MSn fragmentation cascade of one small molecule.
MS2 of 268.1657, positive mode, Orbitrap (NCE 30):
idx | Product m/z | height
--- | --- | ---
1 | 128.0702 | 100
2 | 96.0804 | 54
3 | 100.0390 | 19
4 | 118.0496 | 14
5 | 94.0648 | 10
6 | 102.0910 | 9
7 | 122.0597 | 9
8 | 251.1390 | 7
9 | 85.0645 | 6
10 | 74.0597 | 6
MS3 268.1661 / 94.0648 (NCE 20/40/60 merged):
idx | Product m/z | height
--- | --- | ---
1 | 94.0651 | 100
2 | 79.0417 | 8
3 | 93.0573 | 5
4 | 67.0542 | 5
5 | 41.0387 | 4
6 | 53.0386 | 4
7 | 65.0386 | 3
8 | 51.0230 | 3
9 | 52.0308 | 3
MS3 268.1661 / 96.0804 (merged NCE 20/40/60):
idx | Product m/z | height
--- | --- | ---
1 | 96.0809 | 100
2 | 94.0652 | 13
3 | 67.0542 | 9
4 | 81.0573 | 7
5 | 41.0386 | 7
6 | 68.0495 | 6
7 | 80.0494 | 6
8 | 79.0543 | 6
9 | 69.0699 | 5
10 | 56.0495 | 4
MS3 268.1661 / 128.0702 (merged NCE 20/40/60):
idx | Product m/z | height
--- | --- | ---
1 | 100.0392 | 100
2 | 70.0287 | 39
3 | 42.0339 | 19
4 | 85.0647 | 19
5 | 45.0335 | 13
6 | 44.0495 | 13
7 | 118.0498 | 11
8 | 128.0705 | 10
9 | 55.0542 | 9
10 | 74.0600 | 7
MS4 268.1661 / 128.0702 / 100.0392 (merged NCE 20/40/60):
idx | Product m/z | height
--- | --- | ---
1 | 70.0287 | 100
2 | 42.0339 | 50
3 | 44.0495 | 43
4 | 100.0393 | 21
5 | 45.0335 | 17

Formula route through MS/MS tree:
C13H22N3O3+, minus C7H14N2O3 gives C6H8N+
C13H22N3O3+, minus C7H12N2O3 gives C6H10N+
C13H22N3O3+, minus C7H12N2O gives C6H10NO2+, minus C2H4 gives C4H6NO2+
Which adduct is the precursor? [M+H]+. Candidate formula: C13H21N3O3. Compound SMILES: COC1CCN(C(=O)C(=O)N2CC(N)C3(CC3)C2)C1. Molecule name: 1-{7-amino-5-azaspiro[2.4]heptan-5-yl}-2-[(3R)-3-methoxypyrrolidin-1-yl]ethane-1,2-dione.
